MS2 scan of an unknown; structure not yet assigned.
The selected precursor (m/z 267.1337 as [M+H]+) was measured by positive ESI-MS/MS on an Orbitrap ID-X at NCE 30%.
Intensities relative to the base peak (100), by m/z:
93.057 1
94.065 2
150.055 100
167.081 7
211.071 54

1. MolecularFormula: C13H18N2O4
2. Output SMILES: CC(C)(C)OC(=O)NC(Cc1ccncc1)C(=O)O
